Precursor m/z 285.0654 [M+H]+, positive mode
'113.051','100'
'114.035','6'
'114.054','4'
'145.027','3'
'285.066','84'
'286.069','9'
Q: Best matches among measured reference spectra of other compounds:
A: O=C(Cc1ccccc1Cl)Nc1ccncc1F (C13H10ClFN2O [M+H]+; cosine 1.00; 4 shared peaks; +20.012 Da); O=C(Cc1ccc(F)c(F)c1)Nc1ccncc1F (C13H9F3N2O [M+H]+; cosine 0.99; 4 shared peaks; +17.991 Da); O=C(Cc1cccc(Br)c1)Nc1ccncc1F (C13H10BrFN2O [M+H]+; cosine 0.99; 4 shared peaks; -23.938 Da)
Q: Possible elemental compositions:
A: C15H12ClF3 (+0.6 ppm), C13H8F4N2O (+3.0 ppm), C11H8N8S (-4.0 ppm), C9H14ClF5O2 (-7.5 ppm), C17H13ClO2 (-8.0 ppm); 48 CHNOPSFCl formulas within 10 ppm
Q: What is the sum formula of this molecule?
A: C13H8F4N2O
Q: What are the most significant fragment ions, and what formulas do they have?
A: 113.051 C5H6FN2+
Q: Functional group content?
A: amide, benzene ring, pyridine, aryl fluoride
Q: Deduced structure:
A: c1cncc(F)c1NC(=O)Cc1cc(F)c(F)cc1F
Q: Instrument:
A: Bruker timsTOF Pro 2
Q: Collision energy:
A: 20 eV
Q: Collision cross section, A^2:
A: 161.0
